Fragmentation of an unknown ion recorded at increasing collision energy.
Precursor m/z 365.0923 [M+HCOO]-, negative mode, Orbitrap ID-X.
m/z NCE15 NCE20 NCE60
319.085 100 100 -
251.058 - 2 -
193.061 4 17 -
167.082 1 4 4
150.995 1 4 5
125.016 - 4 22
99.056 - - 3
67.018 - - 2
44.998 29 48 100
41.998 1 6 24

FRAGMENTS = 319.085 C16H16ClN2O3-, 193.061 C9H9N2O3-, 41.998 CNO-
FORMULA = C16H17ClN2O3
NAME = N-(3-{[(4-chlorophenyl)acetyl]amino}propyl)furan-2-carboxamide
SMILES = O=C(Cc1ccc(Cl)cc1)NCCCNC(=O)c1ccco1
